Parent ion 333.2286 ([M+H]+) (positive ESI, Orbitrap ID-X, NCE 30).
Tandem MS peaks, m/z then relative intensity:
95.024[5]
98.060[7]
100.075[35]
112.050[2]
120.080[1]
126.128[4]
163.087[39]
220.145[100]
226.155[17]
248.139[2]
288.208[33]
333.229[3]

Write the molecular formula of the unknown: C18H28N4O2. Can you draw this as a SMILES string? CC1(C)CCC(NC(=O)c2ccnn2C2CCCC2)(C(N)=O)CC1.
